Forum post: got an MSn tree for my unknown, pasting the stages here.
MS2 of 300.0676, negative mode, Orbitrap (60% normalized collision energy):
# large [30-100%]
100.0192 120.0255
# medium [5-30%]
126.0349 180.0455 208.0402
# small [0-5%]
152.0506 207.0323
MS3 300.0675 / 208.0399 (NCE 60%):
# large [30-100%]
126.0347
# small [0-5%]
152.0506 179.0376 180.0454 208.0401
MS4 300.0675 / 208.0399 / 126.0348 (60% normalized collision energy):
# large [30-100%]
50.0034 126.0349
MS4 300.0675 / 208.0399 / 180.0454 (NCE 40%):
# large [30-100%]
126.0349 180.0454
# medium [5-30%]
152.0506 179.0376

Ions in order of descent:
C16H11FNO4-, minus C3H5FO2 gives C13H6NO2-, minus CO gives C12H6NO-
Question: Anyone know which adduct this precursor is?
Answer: [M-H]-
Question: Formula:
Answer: C16H12FNO4
Question: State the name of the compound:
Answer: Cyhalofop
Question: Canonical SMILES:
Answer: CC(Oc1ccc(Oc2ccc(C#N)cc2F)cc1)C(=O)O
